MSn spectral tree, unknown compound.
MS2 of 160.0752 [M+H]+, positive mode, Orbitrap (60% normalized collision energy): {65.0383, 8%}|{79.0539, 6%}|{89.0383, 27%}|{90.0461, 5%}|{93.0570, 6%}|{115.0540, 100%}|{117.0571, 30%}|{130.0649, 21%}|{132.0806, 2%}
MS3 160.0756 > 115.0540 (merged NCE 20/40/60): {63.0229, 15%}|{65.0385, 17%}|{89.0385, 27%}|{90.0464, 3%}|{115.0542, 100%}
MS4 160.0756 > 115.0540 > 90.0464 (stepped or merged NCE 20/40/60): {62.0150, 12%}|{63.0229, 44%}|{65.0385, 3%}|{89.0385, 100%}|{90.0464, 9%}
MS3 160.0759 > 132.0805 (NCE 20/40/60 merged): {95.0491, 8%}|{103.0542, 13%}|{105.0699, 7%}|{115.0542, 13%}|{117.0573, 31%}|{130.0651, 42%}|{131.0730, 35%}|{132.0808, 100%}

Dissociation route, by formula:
C10H10NO+ -(CH3NO)-> C9H7+ -(C2H)-> C7H6+
C10H10NO+ -(CO)-> C9H10N+
Q: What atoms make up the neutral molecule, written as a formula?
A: C10H9NO
Q: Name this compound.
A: 3-(furan-2-yl)aniline
Q: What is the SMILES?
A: Nc1cccc(-c2ccco2)c1
